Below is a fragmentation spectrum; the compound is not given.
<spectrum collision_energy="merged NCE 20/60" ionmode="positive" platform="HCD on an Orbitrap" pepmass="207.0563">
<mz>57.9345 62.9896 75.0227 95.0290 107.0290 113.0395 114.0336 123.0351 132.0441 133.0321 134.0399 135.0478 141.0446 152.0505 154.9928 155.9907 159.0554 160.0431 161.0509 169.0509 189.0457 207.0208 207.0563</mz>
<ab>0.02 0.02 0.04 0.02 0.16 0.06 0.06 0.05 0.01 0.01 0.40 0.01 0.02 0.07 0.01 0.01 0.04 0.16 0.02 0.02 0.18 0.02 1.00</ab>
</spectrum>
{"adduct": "[M+H]+", "neutral_mass": "206.0492", "fragments": "189.0457 C10H6FN2O+; 160.0431 C9H5FN2+; 159.0554 C9H7N2O+; 75.0227 C6H3+", "neutral_losses": "H2O (water) to 189.0457", "formula": "C10H7FN2O2", "groups": "carboxylic acid; benzene ring; pyrazole; aryl fluoride", "smiles": "O=C(O)c1ccn(-c2ccc(F)cc2)n1"}
